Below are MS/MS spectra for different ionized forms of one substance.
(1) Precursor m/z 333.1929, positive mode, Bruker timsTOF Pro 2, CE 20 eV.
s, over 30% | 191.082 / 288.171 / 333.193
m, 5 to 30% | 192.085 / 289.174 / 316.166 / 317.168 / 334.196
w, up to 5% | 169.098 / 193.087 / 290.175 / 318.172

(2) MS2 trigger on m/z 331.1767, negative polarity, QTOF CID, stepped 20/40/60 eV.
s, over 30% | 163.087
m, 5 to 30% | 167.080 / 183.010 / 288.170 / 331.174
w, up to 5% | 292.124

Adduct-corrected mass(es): 332.1856 from 333.1929 as [M+H]+; 332.1840 from 331.1767 as [M-H]-.
1. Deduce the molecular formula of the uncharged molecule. C17H24N4O3
2. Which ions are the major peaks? from the [M-H]- precursor, 288.170 C16H22N3O2-, 167.080 C8H11N2O2-, 163.087 C9H11N2O-
3. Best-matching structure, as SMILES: Cc1nc(C(=O)N(C)C)ccc1C(=O)N1CCC(C)CC1C(N)=O
4. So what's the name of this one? 5-(2-carbamoyl-4-methylpiperidine-1-carbonyl)-N,N,6-trimethylpyridine-2-carboxamide
